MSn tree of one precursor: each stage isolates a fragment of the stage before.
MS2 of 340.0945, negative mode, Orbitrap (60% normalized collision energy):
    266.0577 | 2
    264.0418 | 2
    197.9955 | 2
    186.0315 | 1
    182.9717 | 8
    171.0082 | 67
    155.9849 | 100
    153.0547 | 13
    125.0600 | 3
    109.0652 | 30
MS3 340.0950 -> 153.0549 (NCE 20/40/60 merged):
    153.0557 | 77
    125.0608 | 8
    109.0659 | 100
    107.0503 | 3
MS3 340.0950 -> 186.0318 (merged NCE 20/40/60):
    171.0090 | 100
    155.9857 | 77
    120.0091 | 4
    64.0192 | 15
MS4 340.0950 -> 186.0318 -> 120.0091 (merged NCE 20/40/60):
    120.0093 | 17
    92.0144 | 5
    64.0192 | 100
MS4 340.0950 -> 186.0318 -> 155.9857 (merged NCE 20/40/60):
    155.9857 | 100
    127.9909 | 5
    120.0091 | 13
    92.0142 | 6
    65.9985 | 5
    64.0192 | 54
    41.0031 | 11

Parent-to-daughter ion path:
C16H19ClNO5- -(C8H10ClNO2)-> C8H9O3-
C16H19ClNO5- -(C8H10O3)-> C8H9ClNO2- -(C2H6)-> C6H3ClNO2-
Question: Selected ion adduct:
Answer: [M-H]-
Question: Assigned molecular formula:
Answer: C16H20ClNO5
Question: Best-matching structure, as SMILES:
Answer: COc1cc(NC(=O)C2CCCCC2C(=O)O)c(OC)cc1Cl
